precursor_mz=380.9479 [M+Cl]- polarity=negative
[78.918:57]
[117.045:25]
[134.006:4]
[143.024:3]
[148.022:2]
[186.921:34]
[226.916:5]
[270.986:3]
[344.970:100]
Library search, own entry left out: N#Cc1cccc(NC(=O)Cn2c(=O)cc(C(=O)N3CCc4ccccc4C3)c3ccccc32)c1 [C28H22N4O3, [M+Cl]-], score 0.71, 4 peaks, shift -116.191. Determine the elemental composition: C15H11BrN2OS. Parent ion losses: ClH (hydrogen chloride) to 344.970. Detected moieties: amide, nitrile, thioether, benzene ring, aryl bromide. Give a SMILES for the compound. N#Cc1ccc(NC(=O)CSc2ccc(Br)cc2)cc1. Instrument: Orbitrap ID-X, MSn scans merged into one pseudo-MS2. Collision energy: stepped or merged NCE 15/20/40/60.
